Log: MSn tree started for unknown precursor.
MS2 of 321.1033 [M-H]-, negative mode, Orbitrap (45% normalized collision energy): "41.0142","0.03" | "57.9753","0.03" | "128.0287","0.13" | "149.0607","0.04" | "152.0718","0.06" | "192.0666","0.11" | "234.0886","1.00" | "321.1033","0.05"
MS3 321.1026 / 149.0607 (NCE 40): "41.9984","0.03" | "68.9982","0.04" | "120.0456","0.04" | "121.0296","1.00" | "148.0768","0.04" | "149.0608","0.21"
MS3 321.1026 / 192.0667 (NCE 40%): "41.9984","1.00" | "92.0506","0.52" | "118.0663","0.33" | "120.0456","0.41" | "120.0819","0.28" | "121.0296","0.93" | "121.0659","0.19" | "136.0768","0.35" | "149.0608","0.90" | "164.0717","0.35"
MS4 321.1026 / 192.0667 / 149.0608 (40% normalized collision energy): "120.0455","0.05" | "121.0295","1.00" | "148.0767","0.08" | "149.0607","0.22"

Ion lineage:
C14H17N4O3S-, minus C5H8N4OS gives C9H9O2-
C14H17N4O3S-, minus C4H7N3S gives C10H10NO3-, minus CHNO gives C9H9O2-
1. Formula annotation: C14H18N4O3S
2. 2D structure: CCc1nnc(NC(=O)CN2C(=O)C3CCCCC3C2=O)s1
3. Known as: 2-(1,3-dioxo-octahydro-1H-isoindol-2-yl)-N-(5-ethyl-1,3,4-thiadiazol-2-yl)acetamide
